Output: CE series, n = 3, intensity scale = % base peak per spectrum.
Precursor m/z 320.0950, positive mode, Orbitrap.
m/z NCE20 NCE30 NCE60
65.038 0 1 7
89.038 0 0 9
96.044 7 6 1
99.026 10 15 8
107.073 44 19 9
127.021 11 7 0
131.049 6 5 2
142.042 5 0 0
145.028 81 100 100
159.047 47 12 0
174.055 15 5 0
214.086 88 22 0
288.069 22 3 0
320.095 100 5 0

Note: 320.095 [C16H18NO4S+] is the top peak at low CE, replaced by 145.028 [C9H5O2+] once the energy is high.
Which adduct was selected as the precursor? [M+H]+
Fragment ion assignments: 288.069 C15H14NO3S+, 214.086 C13H12NO2+, 174.055 C10H8NO2+, 159.047 C7H11O2S+, 145.028 C9H5O2+, 127.021 C6H7OS+, 99.026 C5H7S+
Identify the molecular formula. C16H17NO4S
What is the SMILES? COC(=O)CSC1CCN(C(=O)c2cc3ccccc3o2)C1
